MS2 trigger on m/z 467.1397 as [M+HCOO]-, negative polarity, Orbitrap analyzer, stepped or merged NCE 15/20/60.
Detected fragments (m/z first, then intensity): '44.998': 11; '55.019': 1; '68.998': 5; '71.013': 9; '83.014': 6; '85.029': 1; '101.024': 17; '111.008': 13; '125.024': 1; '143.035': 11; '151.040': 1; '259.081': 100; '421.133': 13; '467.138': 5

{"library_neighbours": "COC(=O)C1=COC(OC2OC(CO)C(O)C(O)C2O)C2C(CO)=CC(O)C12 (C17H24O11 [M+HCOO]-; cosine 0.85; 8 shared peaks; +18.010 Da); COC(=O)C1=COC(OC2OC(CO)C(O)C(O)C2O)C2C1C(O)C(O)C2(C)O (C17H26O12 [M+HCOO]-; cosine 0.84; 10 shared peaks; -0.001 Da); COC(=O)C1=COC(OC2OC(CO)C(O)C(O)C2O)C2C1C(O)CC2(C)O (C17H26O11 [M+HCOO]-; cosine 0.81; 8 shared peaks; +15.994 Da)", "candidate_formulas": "C14H24ClFN8O2S (-0.1 ppm), C17H26O12 (-2.2 ppm), C15H16F6N8 (+3.0 ppm), C12H28FN4O7PS (+3.5 ppm); 103 CHNOPSFCl formulas within 5 ppm", "formula": "C17H26O12", "class": "Lipids and lipid-like molecules > Prenol lipids > Terpene glycosides", "np_class": "Terpenoids > Monoterpenoids > Iridoids monoterpenoids", "smiles": "COC(=O)C1=COC(OC2OC(CO)C(O)C(O)C2O)C2C(CO)C(O)C(O)C12", "reported_from": "Nyctanthes arbor-tristis, Morinda coreia"}
